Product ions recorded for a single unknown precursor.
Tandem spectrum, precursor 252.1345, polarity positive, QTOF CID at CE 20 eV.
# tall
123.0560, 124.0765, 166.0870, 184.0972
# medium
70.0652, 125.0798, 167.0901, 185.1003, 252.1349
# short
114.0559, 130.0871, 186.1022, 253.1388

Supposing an [M+H]+ ion, M works out to 252.1345 - 1.0073 = 251.1272 Da.
Accurate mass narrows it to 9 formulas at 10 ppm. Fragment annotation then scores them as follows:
C12H17N3O3 +0.9 ppm, 70%
C10H19F2N3S +1.8 ppm, 28%
C9H18FN3O4 -3.6 ppm, 3%
C7H18ClN7O +4.3 ppm, 23%
The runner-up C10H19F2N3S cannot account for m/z 166.0870, which C12H17N3O3 explains as C9H12NO2+.
We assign C12H17N3O3, which fits the MS/MS peaks best (+0.9 ppm; RDBE = 6).
What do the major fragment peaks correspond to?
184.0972 C9H14NO3+, loss of C3H4N2
166.0870 C9H12NO2+, loss of C3H6N2O
124.0765 C7H10NO+, loss of C5H8N2O2
123.0560 C6H7N2O+, loss of C6H11NO2
70.0652 C4H8N+, loss of C8H10N2O3; pyrrolinium (proline/pyrrolidine immonium)
In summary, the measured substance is O=C(O)CC1CCCN1C(=O)CCn1cccn1, of composition C12H17N3O3.
